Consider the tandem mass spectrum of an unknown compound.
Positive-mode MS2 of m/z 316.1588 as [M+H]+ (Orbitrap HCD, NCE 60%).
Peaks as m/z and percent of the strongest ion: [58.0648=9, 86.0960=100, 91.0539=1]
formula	C16H21N5S
groups	tertiary amine, benzene ring
smiles	c1(CCc2ccccc2)nn2c(CN(CC)CC)nnc2s1
name	N-ethyl-N-{[6-(2-phenylethyl)[1,2,4]triazolo[3,4-b][1,3,4]thiadiazol-3-yl]methyl}ethanamine
